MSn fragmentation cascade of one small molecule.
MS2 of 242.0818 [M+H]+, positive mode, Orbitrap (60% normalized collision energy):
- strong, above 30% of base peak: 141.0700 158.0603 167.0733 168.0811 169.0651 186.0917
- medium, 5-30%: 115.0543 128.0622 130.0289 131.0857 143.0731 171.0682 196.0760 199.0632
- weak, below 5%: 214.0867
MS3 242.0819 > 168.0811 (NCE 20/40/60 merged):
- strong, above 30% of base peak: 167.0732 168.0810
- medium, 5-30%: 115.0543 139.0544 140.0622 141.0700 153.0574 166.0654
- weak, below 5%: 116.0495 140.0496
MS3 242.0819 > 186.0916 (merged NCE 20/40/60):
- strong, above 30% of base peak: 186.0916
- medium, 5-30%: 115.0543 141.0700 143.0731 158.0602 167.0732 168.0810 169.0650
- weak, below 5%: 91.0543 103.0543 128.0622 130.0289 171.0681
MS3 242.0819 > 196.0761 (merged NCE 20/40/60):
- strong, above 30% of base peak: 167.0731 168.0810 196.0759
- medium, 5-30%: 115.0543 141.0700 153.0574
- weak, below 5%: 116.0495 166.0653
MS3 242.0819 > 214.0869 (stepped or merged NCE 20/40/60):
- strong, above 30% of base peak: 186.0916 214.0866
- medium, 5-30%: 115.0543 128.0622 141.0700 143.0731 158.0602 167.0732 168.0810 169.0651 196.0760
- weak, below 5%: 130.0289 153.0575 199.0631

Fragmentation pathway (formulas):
C14H12NO3+ -(C2H2O3)-> C12H10N+
C14H12NO3+ -(C2O2)-> C12H12NO+
C14H12NO3+ -(CH2O2)-> C13H10NO+
C14H12NO3+ -(CO)-> C13H12NO2+
Question: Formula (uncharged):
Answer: C14H11NO3
Question: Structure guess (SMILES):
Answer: c1cccc2c1C(=O)C(=O)C1=C2NC(=O)C1(C)C
